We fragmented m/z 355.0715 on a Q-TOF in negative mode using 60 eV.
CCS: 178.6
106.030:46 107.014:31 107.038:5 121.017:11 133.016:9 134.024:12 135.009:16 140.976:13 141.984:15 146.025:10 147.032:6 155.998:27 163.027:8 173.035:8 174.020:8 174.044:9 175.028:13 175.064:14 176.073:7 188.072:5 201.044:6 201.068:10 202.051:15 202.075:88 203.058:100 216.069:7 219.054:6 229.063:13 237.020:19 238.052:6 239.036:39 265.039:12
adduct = [M-H]-
neutral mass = 356.0775
formula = C15H17ClN2O6
fragments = 202.075 C11H10N2O2-, 107.014 C6H3O2-, 106.030 C6H4NO-
rdbe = 8
name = (2R)-1-[4-(carbamoylmethoxy)-3-chloro-5-methoxybenzoyl]pyrrolidine-2-carboxylic acid
smiles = COc1cc(C(=O)N2CCCC2C(=O)O)cc(Cl)c1OCC(N)=O
